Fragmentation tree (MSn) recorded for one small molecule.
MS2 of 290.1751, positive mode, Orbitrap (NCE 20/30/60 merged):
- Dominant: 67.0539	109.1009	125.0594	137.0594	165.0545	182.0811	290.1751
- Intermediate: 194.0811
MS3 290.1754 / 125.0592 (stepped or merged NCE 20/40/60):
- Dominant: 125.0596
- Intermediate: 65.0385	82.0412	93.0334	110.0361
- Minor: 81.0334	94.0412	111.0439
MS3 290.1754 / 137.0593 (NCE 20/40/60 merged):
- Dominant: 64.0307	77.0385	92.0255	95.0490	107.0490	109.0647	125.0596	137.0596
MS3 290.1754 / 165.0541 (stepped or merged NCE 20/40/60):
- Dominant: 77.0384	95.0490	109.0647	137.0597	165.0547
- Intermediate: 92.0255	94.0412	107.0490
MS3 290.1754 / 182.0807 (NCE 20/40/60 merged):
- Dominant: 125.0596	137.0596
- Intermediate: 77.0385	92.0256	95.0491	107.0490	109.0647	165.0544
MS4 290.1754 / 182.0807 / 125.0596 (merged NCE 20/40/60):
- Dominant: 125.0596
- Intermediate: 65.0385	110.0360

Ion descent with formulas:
C17H24NO3+, minus C10H15NO gives C7H9O2+
C17H24NO3+, minus C9H15NO gives C8H9O2+
C17H24NO3+, minus C8H15N gives C9H9O3+
C17H24NO3+, minus C8H12 gives C9H12NO3+, minus C2H3NO gives C7H9O2+
- Adduct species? [M+H-H2O]+
- Elemental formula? C17H25NO4
- Compound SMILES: C(O)(CNC(=O)COc1cccc(OC)c1)C1CCCCC1
